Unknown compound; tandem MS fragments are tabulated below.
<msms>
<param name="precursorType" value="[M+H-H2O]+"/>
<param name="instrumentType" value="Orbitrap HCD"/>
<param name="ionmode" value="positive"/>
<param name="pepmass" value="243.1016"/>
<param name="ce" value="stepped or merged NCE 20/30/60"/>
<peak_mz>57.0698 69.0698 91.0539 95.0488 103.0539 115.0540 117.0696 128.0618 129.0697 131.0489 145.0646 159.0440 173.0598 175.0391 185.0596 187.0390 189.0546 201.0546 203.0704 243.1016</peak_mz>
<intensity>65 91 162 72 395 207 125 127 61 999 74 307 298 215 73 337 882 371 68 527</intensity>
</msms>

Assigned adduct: [M+H-H2O]+. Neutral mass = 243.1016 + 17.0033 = 260.1049 Da.
10 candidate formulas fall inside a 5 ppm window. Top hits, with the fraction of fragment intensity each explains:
C15H16O4 +0.1 ppm, 100%
C6H18FN4O4P -0.3 ppm, 96%
C7H18ClFN4O3 -1.0 ppm, 65%
C8H16N6O2S -2.5 ppm, 68%
Top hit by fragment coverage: C15H16O4 [+0.1 ppm, RDBE 8]
Product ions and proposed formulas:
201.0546 C12H9O3+, loss of C3H6
189.0546 C11H9O3+, loss of C4H6
187.0390 C11H7O3+, loss of butene (C4H8)
175.0391 C10H7O3+, loss of isoprene (C5H8)
173.0598 C11H9O2+, loss of C4H6O
159.0440 C10H7O2+, loss of C5H8O
131.0489 C9H7O+, loss of C6H8O2
115.0540 C9H7+, loss of C6H8O3
103.0539 C8H7+, loss of C7H8O3
Annotated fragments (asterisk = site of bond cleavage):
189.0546 *Cc1c(OC)ccc2ccc(=O)oc12
187.0390 *Cc1c(OC)ccc2ccc(=O)oc12
175.0391 *c1c(OC)ccc2ccc(=O)oc12
159.0440 *Cc1c(*)ccc2ccc(=O)oc12
Taken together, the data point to Micromarin F (C15H16O4; c1(CC=C(C)CO)c(OC)ccc2ccc(=O)oc12).
The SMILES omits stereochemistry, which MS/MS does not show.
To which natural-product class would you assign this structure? Shikimates and Phenylpropanoids; Coumarins; Simple coumarins
List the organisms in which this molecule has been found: Micromelum minutum
